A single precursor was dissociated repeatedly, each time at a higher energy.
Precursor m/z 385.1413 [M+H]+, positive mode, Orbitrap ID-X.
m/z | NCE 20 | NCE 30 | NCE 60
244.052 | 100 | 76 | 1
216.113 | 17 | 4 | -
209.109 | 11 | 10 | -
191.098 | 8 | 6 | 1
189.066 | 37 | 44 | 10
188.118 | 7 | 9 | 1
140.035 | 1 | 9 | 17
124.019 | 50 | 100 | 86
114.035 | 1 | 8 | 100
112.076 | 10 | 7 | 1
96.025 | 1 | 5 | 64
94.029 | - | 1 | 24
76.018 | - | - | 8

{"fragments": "124.019 C6H3FNO+, 96.025 C5H3FN+, 94.029 C5H4NO+", "formula": "C18H17FN6O3", "name": "5-(4-{2-[N-ethyl-1-(5-fluoropyridin-3-yl)formamido]ethyl}-1H-1,2,3-triazol-1-yl)pyridine-3-carboxylic acid", "smiles": "CCN(CCc1cn(-c2cncc(C(=O)O)c2)nn1)C(=O)c1cncc(F)c1"}
